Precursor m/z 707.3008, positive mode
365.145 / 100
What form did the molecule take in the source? [2M+Na]+
Elemental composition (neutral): C17H21F3N2O2
MS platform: Bruker timsTOF Pro 2
Which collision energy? 40 eV
CCS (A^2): 242.5
